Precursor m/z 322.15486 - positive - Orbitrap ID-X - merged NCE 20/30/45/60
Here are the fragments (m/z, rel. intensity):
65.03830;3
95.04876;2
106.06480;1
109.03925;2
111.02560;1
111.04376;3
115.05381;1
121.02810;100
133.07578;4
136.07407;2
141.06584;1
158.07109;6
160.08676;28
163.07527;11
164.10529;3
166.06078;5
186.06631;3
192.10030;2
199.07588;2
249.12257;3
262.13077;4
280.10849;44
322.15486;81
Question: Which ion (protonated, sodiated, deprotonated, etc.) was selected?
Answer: [M+H]+
Question: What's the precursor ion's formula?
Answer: C19H20N3O2+
Question: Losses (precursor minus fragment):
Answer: C3H6 (propene) to 280.10849
Question: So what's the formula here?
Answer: C19H19N3O2
Question: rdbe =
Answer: 12
Question: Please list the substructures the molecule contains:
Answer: amide, benzene ring, pyrazole
Question: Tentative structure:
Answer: CC(C)Oc1ccc(C(=O)Nc2cccc(-c3ccn[nH]3)c2)cc1
